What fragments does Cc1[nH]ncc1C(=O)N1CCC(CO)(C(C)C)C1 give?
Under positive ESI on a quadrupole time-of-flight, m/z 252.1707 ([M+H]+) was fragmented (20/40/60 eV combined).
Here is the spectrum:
strong (>30%): 109.0406 [C5H5N2O+] 144.1390 [C8H18NO+] 252.1710 [C13H22N3O2+]
medium (5-30%): 126.1285 [C8H16N+]
weak (<5%): 82.0299 [C4H4NO+]
Ion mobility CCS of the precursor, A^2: 158.8
